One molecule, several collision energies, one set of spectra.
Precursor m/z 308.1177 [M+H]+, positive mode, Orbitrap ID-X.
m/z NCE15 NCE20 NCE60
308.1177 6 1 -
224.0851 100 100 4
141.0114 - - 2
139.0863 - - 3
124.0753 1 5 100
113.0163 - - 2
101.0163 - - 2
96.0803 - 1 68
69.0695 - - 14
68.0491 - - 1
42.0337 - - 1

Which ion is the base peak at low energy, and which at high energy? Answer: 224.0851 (C10H14N3OS+) and 124.0753 (C7H10NO+), respectively.
Major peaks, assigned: 224.0851 C10H14N3OS+; 124.0753 C7H10NO+; 96.0803 C6H10N+; 69.0695 C5H9+
Which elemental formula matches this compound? C13H17N5O2S
Annotation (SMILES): Cc1noc(C2CCCCN2CC(=O)Nc2nccs2)n1
Q: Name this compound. 2-[2-(3-methyl-1,2,4-oxadiazol-5-yl)piperidin-1-yl]-N-(1,3-thiazol-2-yl)acetamide
